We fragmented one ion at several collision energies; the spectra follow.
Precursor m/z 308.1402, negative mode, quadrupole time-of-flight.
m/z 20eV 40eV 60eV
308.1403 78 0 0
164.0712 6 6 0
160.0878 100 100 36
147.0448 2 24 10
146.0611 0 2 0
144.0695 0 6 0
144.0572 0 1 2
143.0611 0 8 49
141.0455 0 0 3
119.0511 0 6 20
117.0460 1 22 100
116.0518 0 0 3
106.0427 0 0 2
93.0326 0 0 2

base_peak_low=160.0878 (C9H10N3-); base_peak_high=117.0460 (C7H5N2-)
1. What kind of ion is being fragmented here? [M-H]-
2. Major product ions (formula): 160.0878 C9H10N3-; 147.0448 C9H7O2-; 143.0611 C9H7N2-; 119.0511 C8H7O-; 117.0460 C7H5N2-
3. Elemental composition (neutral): C18H19N3O2
4. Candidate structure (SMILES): CC(NC(=O)CCc1ccccc1O)c1nc2ccccc2[nH]1
